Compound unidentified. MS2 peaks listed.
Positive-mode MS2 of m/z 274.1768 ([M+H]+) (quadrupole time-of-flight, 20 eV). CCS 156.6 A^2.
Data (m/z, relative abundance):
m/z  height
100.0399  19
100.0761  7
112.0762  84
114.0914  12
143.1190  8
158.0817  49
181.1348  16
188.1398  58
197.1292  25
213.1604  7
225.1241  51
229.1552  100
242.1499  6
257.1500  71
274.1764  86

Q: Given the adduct [M+H]+, what is the neutral mass? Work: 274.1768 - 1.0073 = 273.1695 Da.
Mass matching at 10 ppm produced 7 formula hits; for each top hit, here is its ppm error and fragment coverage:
C12H23N3O4 +2.4 ppm, 90%
C13H19N7 -2.5 ppm, 14%
C10H20FN7O -6.6 ppm, 42%
In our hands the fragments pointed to C12H23N3O4: +2.4 ppm, RDBE 3.
Fragment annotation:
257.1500 C12H21N2O4+, loss of ammonia (H3N)
229.1552 C11H21N2O3+, loss of formamide (or NH3 + CO) (CH3NO)
225.1241 C11H17N2O3+, loss of CH7NO
197.1292 C10H17N2O2+, loss of C2H7NO2
188.1398 C8H18N3O2+, loss of C4H6O2
181.1348 C10H17N2O+, loss of C2H7NO3
158.0817 C7H12NO3+, loss of C5H12N2O
112.0762 C6H10NO+, loss of C6H14N2O3
100.0399 C4H6NO2+, loss of C8H18N2O2
Substructures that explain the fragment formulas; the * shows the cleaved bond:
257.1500 *C(=O)CN(CC1CN(C)CCO1)C(=O)CCOC
229.1552 *CN(CC1CN(C)CCO1)C(=O)CCOC
225.1241 *CCC(=O)N(CC(*)=O)CC1CN(C)CCO1
197.1292 *CCC(=O)N(C*)CC1CN(C)CCO1
Assigned: N-(carbamoylmethyl)-3-methoxy-N-[(4-methylmorpholin-2-yl)methyl]propanamide / C12H23N3O4 / O(C)CCC(=O)N(CC(N)=O)CC1CN(C)CCO1
